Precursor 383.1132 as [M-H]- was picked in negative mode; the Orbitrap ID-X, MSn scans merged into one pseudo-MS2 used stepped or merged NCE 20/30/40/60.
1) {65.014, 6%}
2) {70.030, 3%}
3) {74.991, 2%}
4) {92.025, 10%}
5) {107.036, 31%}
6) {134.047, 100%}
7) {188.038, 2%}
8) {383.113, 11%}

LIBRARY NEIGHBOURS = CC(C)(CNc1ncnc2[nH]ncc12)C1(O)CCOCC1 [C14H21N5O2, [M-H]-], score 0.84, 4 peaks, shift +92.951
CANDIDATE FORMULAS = C9H20F4N6O4S (+0.5 ppm), C12H22F2N6O2S2 (-2.3 ppm), C14H20N6O5S (-2.9 ppm), C12H19F3N6O3S (+3.5 ppm); 75 CHNOPSFCl formulas within 5 ppm
FORMULA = C14H20N6O5S
DIAGNOSTIC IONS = 134.047 = deprotonated adenine
CLASS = 5-deoxy-5-thionucleosides
NP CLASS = Carbohydrates > Nucleosides > Purine nucleos(t)ides
GROUPS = carboxylic acid, alcohol, primary amine, thioether, imidazole, pyrimidine
NAME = S-adenosylhomocysteine
SMILES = Nc1ncnc2c1ncn2C1OC(CSCCC(N)C(=O)O)C(O)C1O
REPORTED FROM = Homo sapiens, Arabidopsis thaliana
